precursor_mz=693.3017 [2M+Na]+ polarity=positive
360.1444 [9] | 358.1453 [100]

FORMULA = C18H25NO3S
FRAGMENTS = 358.1453 C18H25NNaO3S+
RDBE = 7
INSTRUMENT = Bruker timsTOF Pro 2
COLLISION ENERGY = stepped 20/40/60 eV
CCS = 262.1
